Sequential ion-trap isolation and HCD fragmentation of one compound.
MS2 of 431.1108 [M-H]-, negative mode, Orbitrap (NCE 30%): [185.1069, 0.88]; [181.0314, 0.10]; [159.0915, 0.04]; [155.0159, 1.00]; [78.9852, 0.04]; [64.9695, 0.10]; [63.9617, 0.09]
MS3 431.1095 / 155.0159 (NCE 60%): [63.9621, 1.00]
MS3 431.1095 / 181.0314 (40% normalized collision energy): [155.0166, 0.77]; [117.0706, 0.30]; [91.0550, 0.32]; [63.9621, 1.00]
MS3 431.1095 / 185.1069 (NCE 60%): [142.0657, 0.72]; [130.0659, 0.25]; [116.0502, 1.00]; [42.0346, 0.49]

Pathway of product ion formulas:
C21H23N2O4S2-, minus C12H14N2O2S gives C9H9O2S-
C21H23N2O4S2-, minus C9H10O4S2 gives C12H13N2-
Top-ranked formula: C21H24N2O4S2. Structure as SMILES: c1ccc2[nH]cc(CCNC3CS(=O)(=O)CC3S(=O)(=O)c3ccc(C)cc3)c2c1.
